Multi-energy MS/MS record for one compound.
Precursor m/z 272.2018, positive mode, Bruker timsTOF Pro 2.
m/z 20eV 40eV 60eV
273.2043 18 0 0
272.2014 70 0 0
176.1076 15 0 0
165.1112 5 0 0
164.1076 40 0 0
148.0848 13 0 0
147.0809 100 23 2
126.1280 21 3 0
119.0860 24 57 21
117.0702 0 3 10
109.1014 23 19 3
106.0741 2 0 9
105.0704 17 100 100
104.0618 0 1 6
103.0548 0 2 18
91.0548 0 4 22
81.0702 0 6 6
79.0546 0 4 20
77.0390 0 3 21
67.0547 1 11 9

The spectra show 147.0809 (C10H11O+) as the strongest signal at low energy, with 105.0704 (C8H9+) taking its place at high energy.
adduct	[M+H-H2O]+
fragments	176.1076 C11H14NO+, 164.1076 C10H14NO+, 147.0809 C10H11O+, 126.1280 C8H16N+, 119.0860 C9H11+, 117.0702 C9H9+, 109.1014 C8H13+, 105.0704 C8H9+
formula	C18H27NO2
smiles	Cc1ccc(CCC(=O)NCC2(C)CCCCC2O)cc1
name	N-[(2-hydroxy-1-methylcyclohexyl)methyl]-3-(4-methylphenyl)propanamide
